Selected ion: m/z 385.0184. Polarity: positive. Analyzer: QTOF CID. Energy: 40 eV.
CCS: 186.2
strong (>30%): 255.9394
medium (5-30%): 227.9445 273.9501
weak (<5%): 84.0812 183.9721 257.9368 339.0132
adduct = [M+H]+
formula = C16H14Cl2N2O3S
neutral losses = CH2O2 (formic acid (or H2O + CO)) to 339.0132
groups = carboxylic acid, amide, benzene ring, piperidine, thiazole, aryl chloride
smiles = N1(C(=O)c2csc(-c3ccc(Cl)c(Cl)c3)n2)CCCCC1C(=O)O
name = (2R)-1-[2-(3,4-dichlorophenyl)-1,3-thiazole-4-carbonyl]piperidine-2-carboxylic acid
